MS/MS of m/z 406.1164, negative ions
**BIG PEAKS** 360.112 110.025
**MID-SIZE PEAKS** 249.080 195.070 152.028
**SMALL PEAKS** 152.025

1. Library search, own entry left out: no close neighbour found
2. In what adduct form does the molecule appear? [M+HCOO]-
3. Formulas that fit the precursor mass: C12H21ClN7O2P (-0.2 ppm), C18H20ClN3O3 (-3.1 ppm), C14H24ClN5S2 (+5.6 ppm), C12H28NO5PS2 (+9.8 ppm); 88 CHNOPSFCl formulas within 10 ppm
4. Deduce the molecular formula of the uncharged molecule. C18H20ClN3O3
5. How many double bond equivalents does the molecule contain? 10
6. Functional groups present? amide; aniline nitrogen; benzene ring; piperazine; furan; aryl chloride
7. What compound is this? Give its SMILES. O=C(NCCC(=O)N1CCN(c2ccc(Cl)cc2)CC1)c1ccoc1
8. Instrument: Bruker timsTOF Pro 2
9. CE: stepped 20/40/60 eV
10. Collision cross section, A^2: 195.9
